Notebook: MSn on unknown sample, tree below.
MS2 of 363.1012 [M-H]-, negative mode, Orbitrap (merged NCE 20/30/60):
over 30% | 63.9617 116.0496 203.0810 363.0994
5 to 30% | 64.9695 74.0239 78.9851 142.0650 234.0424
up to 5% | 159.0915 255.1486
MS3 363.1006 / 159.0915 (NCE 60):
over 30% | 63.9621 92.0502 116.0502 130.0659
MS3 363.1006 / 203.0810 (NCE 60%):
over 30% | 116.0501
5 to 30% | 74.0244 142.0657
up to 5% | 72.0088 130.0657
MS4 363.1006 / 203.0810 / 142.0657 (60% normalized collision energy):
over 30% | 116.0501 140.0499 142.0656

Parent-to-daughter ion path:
C17H19N2O5S-, minus C7H8O5S gives C10H11N2-
C17H19N2O5S-, minus C6H8O3S gives C11H11N2O2-, minus CH3NO2 gives C10H8N-
Q: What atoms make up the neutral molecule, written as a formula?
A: C17H20N2O5S
Q: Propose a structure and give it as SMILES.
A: O=C(CC1CCS(=O)(=O)C1)NC(Cc1c[nH]c2ccccc12)C(=O)O
